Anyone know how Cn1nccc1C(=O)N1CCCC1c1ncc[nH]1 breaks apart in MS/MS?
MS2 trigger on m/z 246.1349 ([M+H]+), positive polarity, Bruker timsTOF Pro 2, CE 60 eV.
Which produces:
```
(121.0764,0.37)
(119.0610,0.29)
(109.0403,0.74)
(107.0607,0.27)
(106.0533,1.00)
(91.0549,0.09)
(82.0525,0.14)
(81.0455,0.25)
```
